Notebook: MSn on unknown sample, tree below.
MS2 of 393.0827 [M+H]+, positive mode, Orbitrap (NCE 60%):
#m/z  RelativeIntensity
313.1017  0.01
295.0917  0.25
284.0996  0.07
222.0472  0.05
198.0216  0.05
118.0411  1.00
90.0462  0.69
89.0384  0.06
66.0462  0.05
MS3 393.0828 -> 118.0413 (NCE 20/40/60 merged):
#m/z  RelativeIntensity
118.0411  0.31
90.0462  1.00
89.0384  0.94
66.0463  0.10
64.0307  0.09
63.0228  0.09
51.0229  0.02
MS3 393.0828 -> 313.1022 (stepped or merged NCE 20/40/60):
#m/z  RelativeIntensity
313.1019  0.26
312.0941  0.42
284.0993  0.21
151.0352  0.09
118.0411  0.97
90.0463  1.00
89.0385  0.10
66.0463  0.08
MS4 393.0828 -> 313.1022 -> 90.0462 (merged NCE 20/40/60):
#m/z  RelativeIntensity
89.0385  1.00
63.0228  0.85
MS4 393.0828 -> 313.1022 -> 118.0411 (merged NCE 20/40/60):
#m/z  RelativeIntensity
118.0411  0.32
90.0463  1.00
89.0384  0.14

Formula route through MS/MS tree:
C17H15F2N4O3S+ -(H2NO2S)-> C17H13F2N3O+
Question: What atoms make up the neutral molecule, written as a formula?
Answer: C17H14F2N4O3S
Question: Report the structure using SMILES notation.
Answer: NS(=O)(=O)Cc1ccc(C(=O)Nc2cc(-c3cc(F)cc(F)c3)[nH]n2)cc1
